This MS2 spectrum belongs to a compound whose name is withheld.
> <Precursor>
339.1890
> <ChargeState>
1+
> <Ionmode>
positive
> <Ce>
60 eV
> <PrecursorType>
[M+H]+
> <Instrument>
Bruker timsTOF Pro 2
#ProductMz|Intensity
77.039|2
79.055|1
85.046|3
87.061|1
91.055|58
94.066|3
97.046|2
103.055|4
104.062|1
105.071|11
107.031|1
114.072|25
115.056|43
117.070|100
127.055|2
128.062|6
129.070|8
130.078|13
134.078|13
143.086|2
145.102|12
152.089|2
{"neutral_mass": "338.1806", "precursor_ion": "C18H25F2N2O2+", "fragments": "117.070 C6H10FO+; 115.056 C6H8FO+; 91.055 C4H8FO+", "formula": "C18H24F2N2O2", "rdbe": "7", "groups": "alcohol, urea, benzene ring, piperidine", "smiles": "CC(NC(=O)N1CCC(O)(C(F)F)CC1)c1cccc(C2CC2)c1"}
